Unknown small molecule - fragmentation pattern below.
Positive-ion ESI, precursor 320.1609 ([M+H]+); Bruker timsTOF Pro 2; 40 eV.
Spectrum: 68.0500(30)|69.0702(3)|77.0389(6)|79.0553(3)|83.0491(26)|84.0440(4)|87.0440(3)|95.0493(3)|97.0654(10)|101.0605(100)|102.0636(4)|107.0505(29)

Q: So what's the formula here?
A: C16H21N3O4
Q: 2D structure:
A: c1cc(OCc2cn(CC3(O)CCCOC3)nn2)ccc1CO
